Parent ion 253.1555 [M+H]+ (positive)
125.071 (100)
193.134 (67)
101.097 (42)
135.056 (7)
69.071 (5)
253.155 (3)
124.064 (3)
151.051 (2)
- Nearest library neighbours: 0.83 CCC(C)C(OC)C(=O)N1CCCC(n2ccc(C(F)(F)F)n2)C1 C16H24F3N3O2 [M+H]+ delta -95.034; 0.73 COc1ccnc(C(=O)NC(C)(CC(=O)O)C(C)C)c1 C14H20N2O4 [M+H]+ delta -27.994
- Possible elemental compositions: C10H21FN2O4 (-1.2 ppm), C13H20N2O3 (+3.3 ppm), C12H25ClO3 (-4.0 ppm), C11H17FN6 (-6.5 ppm); 9 CHNOPSFCl formulas within 10 ppm
- From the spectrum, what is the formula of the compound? C13H20N2O3
- Main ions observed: 193.134 C11H17N2O+; 135.056 C7H7N2O+; 125.071 C6H9N2O+; 101.097 C6H13O+; 69.071 C5H9+
- Groups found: amide; methoxy; pyridine
- Canonical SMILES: CCC(C)C(OC)C(=O)Nc1ccc(C)nc1O
- Structure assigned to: N-(2-hydroxy-6-methylpyridin-3-yl)-2-methoxy-3-methylpentanamide
- Which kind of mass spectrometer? Bruker timsTOF Pro 2
- Which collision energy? 20 eV
- CCS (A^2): 160.3
